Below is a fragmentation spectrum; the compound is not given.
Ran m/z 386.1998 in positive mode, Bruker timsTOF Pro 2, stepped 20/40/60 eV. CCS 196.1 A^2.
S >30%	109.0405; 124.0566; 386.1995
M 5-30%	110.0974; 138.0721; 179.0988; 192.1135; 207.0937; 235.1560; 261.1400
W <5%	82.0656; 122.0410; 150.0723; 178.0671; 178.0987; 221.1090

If [M+H]+ is correct, the neutral compound is 386.1998 - 1.0073 = 385.1925 Da.
Exam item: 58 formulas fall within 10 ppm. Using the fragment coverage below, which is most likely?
C17H25F2N5O3 -0.1 ppm, 99%
C20H24FN5O2 +2.9 ppm, 100%
C15H25ClFN9 +5.1 ppm, 86%
C17H28FN5O2S -5.8 ppm, 99%
C20H24FN5O2 and C17H25F2N5O3 tie on the fragments. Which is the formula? C20H24FN5O2 (+2.9 ppm, RDBE 11).
Annotated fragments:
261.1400 C15H18FN2O+, loss of C5H7N3O
207.0937 C11H12FN2O+, loss of C9H13N3O
192.1135 C10H14N3O+, loss of C10H11FN2O
179.0988 C10H12FN2+, loss of C10H13N3O2
138.0721 C8H9FN+, loss of C12H16N4O2
124.0566 C7H7FN+, loss of C13H18N4O2
110.0974 C7H12N+, loss of C13H13FN4O2
Fragment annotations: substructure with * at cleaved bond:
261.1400 *C1CCN(C2CCN(c3ccccc3F)C2=O)CC1
192.1135 *CCC(CC*)NC(=O)c1cnn(C)c1
138.0721 *CCN(*)c1ccccc1F
124.0566 *CN(*)c1ccccc1F
Here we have N-{1-[1-(2-fluorophenyl)-2-oxopyrrolidin-3-yl]piperidin-4-yl}-1-methyl-1H-pyrazole-4-carboxamide, C20H24FN5O2, whose SMILES is Fc1ccccc1N1CCC(N2CCC(NC(=O)c3cnn(C)c3)CC2)C1=O.
